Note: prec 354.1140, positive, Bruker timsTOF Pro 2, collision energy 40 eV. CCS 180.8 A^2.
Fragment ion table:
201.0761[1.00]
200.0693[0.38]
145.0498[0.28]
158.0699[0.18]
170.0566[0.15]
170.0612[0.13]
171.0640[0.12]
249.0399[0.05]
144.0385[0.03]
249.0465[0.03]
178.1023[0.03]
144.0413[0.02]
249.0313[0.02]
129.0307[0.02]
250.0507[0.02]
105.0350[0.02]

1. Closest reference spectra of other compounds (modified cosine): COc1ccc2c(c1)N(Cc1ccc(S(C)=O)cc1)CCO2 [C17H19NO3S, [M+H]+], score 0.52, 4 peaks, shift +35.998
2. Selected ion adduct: [M+Na]+
3. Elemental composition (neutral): C18H21NO3S
4. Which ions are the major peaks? 201.0761 C10H12NNaO2+, 171.0640 C9H10NNaO+, 170.0566 C9H9NNaO+, 145.0498 C7H8NNaO+
5. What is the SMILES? C(C)(C(=O)Nc1ccccc1OC)S(=O)Cc1cccc(C)c1
